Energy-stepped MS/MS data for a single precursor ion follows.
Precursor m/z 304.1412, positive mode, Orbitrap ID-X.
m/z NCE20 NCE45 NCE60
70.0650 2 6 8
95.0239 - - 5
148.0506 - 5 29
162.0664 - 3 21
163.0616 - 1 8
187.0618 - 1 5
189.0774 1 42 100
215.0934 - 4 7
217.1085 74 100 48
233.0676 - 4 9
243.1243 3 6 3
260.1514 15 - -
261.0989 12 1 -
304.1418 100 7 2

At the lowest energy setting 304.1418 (C14H18N5O3+) is the base peak; at the highest, 189.0774 (C9H9N4O+) is.
ADDUCT: [M+H]+
FORMULA: C14H17N5O3
CLASS: Piperazines
SMILES: CCn1cc(C(=O)O)c(=O)c2cnc(N3CCNCC3)nc21
NAME: pipemidic acid
